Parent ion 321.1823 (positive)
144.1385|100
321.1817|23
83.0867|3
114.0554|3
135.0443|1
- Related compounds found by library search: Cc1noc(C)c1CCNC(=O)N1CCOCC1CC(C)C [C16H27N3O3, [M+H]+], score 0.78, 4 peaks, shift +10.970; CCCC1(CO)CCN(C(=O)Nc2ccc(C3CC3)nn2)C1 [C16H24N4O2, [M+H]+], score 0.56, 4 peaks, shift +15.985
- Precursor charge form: [M+H]+
- Formula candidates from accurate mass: C18H20N6 (+0.2 ppm), C10H21F5N6 (+0.7 ppm), C17H24N2O4 (+4.4 ppm), C22H24O2 (-8.1 ppm), C12H24F4N2O3 (+8.5 ppm); 28 CHNOPSFCl formulas within 10 ppm
- Formula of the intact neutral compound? C17H24N2O4
- Tentative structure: CC(C)CC1COCCN1C(=O)NCc1ccc(C(=O)O)cc1
- Instrument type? Bruker timsTOF Pro 2
- CE: 20 eV
